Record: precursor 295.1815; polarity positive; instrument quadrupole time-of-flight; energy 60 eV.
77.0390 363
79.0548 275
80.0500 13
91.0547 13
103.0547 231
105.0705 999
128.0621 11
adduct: [M+H]+
formula: C19H22N2O
precursor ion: C19H23N2O+
fragments: 105.0705 C8H9+, 79.0548 C6H7+, 77.0390 C6H5+
groups: amide; benzene ring
smiles: Cc1ccccc1CN(C(=O)c1[nH]ccc1C1CC1)C1CC1
